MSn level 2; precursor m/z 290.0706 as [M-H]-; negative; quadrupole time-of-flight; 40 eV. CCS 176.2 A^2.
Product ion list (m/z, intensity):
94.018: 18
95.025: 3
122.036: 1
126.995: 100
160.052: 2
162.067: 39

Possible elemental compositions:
C6H16Cl2FN7O (+0.5 ppm), C14H14ClN3O2 (+1.5 ppm), C10H15FN3O4P (-1.9 ppm), C12H13N5O2S (-3.8 ppm); 46 CHNOPSFCl formulas within 10 ppm
Molecular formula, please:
C14H14ClN3O2
Main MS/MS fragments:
162.067 C8H8N3O-; 126.995 C6H4ClO-
Which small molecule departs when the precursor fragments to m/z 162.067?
C6H5ClO
What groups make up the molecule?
amide; benzene ring; pyrrolidine; pyrazole; aryl chloride
Give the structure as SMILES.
O=C(c1cn[nH]c1)N1CCC(Oc2cccc(Cl)c2)C1
